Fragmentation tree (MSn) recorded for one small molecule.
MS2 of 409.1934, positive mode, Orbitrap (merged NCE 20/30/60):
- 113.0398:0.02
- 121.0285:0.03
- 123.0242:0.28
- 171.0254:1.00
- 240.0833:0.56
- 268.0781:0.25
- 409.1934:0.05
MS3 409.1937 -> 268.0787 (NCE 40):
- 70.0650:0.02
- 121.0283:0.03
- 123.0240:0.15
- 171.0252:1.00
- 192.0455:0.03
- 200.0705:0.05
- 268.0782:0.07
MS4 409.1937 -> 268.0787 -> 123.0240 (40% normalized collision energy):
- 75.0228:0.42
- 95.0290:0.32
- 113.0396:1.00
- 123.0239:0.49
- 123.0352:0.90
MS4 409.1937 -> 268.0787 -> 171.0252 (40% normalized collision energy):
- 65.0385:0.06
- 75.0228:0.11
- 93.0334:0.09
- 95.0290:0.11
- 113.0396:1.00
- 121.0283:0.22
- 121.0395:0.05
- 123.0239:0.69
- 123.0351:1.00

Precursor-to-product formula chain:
C21H27F2N2O4+ -(C8H15NO)-> C13H12F2NO3+ -(C6H8FNO2)-> C7H4FO+
C21H27F2N2O4+ -(C8H15NO)-> C13H12F2NO3+ -(C5H7NO)-> C8H5F2O2+
1. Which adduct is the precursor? [M+H]+
2. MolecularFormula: C21H26F2N2O4
3. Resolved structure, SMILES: N1(C(=O)C2CCCN2C(=O)c2ccccc2OC(F)F)CC(C2CCOCC2)C1
